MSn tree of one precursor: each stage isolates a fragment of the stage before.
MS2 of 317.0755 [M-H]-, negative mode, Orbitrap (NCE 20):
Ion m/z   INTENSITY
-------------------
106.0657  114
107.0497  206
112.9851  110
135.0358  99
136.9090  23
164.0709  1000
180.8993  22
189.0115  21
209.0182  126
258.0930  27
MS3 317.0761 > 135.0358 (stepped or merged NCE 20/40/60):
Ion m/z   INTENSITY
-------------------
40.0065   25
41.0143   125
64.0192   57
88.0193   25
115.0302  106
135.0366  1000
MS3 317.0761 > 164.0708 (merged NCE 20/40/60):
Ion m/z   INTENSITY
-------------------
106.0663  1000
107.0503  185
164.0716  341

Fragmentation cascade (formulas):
C16H14FN2O2S- -(C7H4FNS)-> C9H10NO2-
Assigned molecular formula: C16H15FN2O2S. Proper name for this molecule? N-[(2-fluorophenyl)carbamothioyl]-2-(2-methylphenoxy)acetamide. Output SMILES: Cc1ccccc1OCC(=O)NC(=S)Nc1ccccc1F.
